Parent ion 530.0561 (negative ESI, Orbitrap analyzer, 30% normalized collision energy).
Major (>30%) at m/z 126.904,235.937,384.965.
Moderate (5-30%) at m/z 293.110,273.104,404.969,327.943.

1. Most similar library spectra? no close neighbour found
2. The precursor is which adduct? [M-H]-
3. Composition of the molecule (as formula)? C21H21F3IN3O2
4. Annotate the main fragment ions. 384.965 C14H8F2IN2O-, 327.943 C12H5F2IN-, 273.104 C15H14FN2O2-, 235.937 C6H4FIN-
5. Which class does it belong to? Benzenoids > Benzene and substituted derivatives > Benzoic acids and derivatives
6. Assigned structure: O=C(c1ccc(F)c(F)c1Nc1ccc(I)cc1F)N1CC(O)(C2CCCCN2)C1
7. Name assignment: Cobimetinib
